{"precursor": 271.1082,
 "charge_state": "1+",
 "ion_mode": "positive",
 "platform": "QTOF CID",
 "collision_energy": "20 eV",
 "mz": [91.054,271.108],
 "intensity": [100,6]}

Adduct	[M+H]+
Formula	C15H14N2O3
Smiles	n1ccnc(C(C)=Cc2cccc(OCC(=O)O)c2)c1
Name	2-{3-[2-(pyrazin-2-yl)prop-1-en-1-yl]phenoxy}acetic acid
